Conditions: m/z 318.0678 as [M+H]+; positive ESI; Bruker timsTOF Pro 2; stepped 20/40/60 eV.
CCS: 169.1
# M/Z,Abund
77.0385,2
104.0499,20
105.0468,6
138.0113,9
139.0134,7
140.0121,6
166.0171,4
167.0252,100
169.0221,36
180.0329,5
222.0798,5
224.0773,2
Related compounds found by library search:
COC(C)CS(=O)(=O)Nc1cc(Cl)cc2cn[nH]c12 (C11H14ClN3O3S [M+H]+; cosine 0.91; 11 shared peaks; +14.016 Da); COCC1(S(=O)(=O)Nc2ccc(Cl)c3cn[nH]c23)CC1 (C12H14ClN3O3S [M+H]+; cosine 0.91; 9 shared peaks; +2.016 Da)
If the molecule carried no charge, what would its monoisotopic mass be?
317.0601
Give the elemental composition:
C12H16ClN3O3S
Determine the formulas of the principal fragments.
166.0171 C7H5ClN3+
Write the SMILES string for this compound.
N(c1ccc(Cl)c2cn[nH]c12)S(=O)(=O)CC(CC)OC
